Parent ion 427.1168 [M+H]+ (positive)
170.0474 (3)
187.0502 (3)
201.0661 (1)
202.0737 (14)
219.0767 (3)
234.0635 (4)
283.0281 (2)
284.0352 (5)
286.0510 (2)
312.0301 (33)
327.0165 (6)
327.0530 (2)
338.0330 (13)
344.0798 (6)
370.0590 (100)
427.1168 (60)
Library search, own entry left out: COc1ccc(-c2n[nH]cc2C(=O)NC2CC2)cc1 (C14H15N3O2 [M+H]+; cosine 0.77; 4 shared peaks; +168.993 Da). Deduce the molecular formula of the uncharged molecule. C21H19ClN4O4. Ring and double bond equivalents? 14. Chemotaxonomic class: Quinoline carboxamides. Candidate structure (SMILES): Clc1cc(Oc2ccnc3cc(OC)c(C(N)=O)cc23)ccc1NC(=O)NC1CC1. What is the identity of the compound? Lenvatinib. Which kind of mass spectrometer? Orbitrap ID-X. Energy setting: NCE 20/45/60 merged.
